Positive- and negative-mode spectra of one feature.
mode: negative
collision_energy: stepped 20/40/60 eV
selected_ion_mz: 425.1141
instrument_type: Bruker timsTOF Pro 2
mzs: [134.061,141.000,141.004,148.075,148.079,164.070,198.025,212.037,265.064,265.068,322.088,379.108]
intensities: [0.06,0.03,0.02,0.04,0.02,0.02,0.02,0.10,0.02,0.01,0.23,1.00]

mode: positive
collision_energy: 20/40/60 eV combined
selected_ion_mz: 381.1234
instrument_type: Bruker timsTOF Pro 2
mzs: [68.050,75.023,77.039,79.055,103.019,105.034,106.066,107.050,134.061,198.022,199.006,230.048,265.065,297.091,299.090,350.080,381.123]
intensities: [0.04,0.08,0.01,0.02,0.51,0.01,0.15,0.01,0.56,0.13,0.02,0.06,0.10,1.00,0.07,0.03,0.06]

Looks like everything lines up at 380.1159 from 425.1141 as [M+HCOO]-; 380.1161 from 381.1234 as [M+H]+ neutral.
State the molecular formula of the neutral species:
C16H20N4O5S
Interpreted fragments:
from the [M+H]+ precursor, 297.091 C13H17N2O4S+, 198.022 C8H8NO3S+, 134.061 C8H8NO+, 106.066 C7H8N+, 103.019 C7H3O+
Candidate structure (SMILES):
CNC(=O)c1ccc(S(=O)(=O)N2CC(OC)CC2c2nc(C)no2)cc1
